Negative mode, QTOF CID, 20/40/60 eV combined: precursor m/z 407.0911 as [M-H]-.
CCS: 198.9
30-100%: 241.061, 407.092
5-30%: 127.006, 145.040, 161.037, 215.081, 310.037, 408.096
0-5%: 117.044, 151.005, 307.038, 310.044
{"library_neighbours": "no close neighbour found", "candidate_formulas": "C21H17ClN4O3 (-1.3 ppm), C30H16S (+2.7 ppm), C14H19F2N4O6P (-6.5 ppm); 218 CHNOPSFCl formulas within 10 ppm", "formula": "C21H17ClN4O3", "fragments": "310.037 C16H9ClN3O2-; 215.081 C12H11N2O2-; 145.040 C8H5N2O-", "smiles": "c1ccc(CNC(=O)c2ccccc2NCc2cc(=O)n3cc(Cl)ccc3n2)o1"}
